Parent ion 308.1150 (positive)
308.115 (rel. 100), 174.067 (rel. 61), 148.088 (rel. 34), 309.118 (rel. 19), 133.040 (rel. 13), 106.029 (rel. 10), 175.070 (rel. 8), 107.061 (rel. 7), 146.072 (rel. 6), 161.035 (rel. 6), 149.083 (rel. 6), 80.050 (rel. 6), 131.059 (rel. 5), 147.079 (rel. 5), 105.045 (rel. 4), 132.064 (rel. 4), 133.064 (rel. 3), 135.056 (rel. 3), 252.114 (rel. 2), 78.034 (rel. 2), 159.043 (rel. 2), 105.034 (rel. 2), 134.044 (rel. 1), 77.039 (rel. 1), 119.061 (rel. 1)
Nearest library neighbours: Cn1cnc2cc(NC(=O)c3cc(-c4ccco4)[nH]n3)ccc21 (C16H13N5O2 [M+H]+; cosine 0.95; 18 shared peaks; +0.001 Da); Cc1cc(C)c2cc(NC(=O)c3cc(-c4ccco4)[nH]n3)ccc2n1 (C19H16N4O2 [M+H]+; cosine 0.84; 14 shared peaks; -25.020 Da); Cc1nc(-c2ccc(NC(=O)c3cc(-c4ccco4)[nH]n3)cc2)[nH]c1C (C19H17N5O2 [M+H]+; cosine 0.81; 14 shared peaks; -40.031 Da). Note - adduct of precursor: [M+H]+. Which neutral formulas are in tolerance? C11H16F3N5S (-0.4 ppm), C16H13N5O2 (+2.6 ppm), C16H21NOS2 (+4.1 ppm), C8H17F4N5OS (-4.1 ppm), C13H17N5O2S (-8.4 ppm); 39 CHNOPSFCl formulas within 10 ppm. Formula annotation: C16H13N5O2. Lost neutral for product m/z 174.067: C7H6N2O. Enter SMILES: c1ccc(-c2cc(C(=O)Nc3ccc4ncn(C)c4c3)n[nH]2)o1. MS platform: Bruker timsTOF Pro 2. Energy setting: stepped 20/40/60 eV. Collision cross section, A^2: 178.4.
